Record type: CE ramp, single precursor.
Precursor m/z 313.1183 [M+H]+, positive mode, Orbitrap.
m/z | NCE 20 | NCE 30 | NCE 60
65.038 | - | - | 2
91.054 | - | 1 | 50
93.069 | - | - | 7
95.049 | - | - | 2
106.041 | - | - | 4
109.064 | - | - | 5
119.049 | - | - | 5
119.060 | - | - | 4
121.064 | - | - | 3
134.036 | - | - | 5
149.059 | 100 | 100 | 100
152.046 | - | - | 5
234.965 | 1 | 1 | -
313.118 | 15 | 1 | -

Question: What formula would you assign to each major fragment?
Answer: 149.059 C9H9O2+; 91.054 C7H7+
Question: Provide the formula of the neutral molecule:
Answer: C17H16N2O4
Question: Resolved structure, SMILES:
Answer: COc1c(C)cccc1C(=O)Nc1ccc2c(c1)NC(=O)CO2
